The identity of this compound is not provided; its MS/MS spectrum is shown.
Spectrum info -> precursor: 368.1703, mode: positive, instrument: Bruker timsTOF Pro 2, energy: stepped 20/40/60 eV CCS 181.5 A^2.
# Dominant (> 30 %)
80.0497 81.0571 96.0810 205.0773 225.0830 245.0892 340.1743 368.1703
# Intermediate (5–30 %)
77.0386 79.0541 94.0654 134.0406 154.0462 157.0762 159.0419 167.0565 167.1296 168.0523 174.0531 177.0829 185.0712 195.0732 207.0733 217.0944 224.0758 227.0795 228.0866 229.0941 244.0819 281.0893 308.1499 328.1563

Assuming [M+H]+, subtracting the adduct gives 368.1703 - 1.0073 = 367.1630 Da for the neutral.
Within 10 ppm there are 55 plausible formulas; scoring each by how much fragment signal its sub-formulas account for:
C16H27F2NO4S +0.4 ppm, 87%
C17H20F3N5O +2.8 ppm, 87%
C19H26FNO3S +3.5 ppm, 86%
Tied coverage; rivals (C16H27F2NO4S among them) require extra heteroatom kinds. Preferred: C17H20F3N5O, +2.8 ppm, RDBE 9.
Fragment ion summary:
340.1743 C16H21F3N5+, loss of carbon monoxide (CO)
328.1563 C17H19FN5O+, loss of F2H2
245.0892 C11H12F3N2O+, loss of C6H9N3
229.0941 C11H12F3N2+, loss of C6H9N3O
227.0795 C11H10F3N2+, loss of C6H11N3O
225.0830 C11H11F2N2O+, loss of C6H10FN3
205.0773 C11H10FN2O+, loss of C6H11F2N3
185.0712 C11H9N2O+, loss of C6H12F3N3
157.0762 C10H9N2+, loss of C7H12F3N3O
Observed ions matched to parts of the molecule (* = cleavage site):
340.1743 *NCCN(Cc1cn(C(C)C)nn1)C(*)c1ccccc1C(F)(F)F
245.0892 *N1CCNC(=O)C1c1ccccc1C(F)(F)F
185.0712 *CN1CCNC(=O)C1c1ccccc1*
Match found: C17H20F3N5O / CC(C)n1cc(CN2CCNC(=O)C2c2ccccc2C(F)(F)F)nn1
